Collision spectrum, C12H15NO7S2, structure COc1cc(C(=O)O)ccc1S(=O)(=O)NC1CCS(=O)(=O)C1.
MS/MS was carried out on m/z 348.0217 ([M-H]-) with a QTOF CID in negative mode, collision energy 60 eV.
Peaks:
63.961 = 153 = O2S-
78.985 = 1000 = CH3O2S-
107.036 = 25
139.994 = 24 = C6H4O2S-
170.999 = 41
197.990 = 96 = C4H8NO4S2-
Collision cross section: 196.4
